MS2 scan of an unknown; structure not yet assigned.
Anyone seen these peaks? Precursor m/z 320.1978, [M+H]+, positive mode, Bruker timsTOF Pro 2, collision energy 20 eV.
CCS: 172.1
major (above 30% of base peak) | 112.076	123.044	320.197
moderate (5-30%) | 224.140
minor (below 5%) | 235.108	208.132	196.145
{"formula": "C17H25N3O3", "smiles": "Cc1cc(C(=O)N2CCN(C(=O)N3CCCCC3)CC2)c(C)o1", "name": "1-(2,5-dimethylfuran-3-carbonyl)-4-(piperidine-1-carbonyl)piperazine"}
